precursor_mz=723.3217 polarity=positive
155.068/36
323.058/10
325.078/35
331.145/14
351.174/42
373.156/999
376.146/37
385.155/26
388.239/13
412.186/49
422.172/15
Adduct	[2M+Na]+
Neutral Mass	350.1664
Formula	C18H26N2O3S
Smiles	Cc1ccc(C2CC(C)N(C(=O)N(C)C3CCS(=O)(=O)C3)C2)cc1
Name	N-(1,1-dioxo-1lambda6-thiolan-3-yl)-N,2-dimethyl-4-(4-methylphenyl)pyrrolidine-1-carboxamide
Instrument	Bruker timsTOF Pro 2
Collision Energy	40 eV
Ccs	262.7
